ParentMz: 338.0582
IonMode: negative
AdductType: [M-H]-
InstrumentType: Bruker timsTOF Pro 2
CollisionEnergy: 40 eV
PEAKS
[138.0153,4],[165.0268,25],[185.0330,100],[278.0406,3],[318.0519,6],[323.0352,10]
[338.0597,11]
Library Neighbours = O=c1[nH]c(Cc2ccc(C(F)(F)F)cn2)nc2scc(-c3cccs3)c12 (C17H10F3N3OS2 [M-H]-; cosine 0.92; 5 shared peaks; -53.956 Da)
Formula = C15H12F3N3OS
Neutral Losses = CH3 (a methyl radical) to 323.0352, FH (hydrogen fluoride) to 318.0519
Smiles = CCc1cc2c(=O)[nH]c(Cc3ccc(C(F)(F)F)cn3)nc2s1
